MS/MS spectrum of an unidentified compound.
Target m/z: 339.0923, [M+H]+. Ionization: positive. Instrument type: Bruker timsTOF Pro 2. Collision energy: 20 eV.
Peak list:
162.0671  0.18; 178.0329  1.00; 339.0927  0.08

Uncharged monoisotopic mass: 338.0837
Elemental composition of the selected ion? C17H15N4O2S+
Formula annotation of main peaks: 178.0329 C9H8NOS+; 162.0671 C8H8N3O+
Note: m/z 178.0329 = C9H8NOS+
Loss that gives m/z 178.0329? C8H7N3O
Top-ranked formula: C17H14N4O2S
Sum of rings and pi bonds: 13
Which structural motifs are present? benzene ring; thiophene
Compound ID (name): 3-(2-{[5-methyl-2-(thiophen-2-yl)-1,3-oxazol-4-yl]methoxy}phenyl)-4H-1,2,4-triazole
Structure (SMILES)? Cc1oc(-c2cccs2)nc1COc1ccccc1-c1nnc[nH]1
